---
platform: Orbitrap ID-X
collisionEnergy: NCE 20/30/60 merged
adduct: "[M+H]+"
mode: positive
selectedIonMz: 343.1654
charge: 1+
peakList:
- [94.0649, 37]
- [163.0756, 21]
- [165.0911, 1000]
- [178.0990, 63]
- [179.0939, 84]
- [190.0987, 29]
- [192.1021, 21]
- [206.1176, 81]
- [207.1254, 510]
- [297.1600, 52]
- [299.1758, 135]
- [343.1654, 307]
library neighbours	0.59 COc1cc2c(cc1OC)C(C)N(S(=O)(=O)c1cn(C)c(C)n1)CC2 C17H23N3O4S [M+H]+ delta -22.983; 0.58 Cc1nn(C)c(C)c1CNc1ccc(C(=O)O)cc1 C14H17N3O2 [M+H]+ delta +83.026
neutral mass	342.1580
formula	C19H22N2O4
neutral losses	CO2 (carbon dioxide) to 299.1758
name	2-(7,8-dimethoxy-2,3,4,5-tetrahydro-1H-3-benzazepin-3-yl)-2-(pyridin-3-yl)acetic acid
smiles	COc1cc2c(cc1OC)CCN(C(C(=O)O)c1cccnc1)CC2
